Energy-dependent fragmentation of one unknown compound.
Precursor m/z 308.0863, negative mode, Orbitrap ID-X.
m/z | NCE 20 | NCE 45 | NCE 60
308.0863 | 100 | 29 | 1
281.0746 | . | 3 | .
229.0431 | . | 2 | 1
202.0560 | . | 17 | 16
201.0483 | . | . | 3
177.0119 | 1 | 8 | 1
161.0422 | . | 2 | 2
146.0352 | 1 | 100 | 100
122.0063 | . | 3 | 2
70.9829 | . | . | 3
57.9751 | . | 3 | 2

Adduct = [M-H]-
Fragments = 202.0560 C11H10N2S-
Formula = C17H15N3OS
Smiles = c1(C)ccc(-c2csc(NC(=O)c3ccncc3)n2)cc1C
Name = N-[4-(3,4-dimethylphenyl)-1,3-thiazol-2-yl]pyridine-4-carboxamide
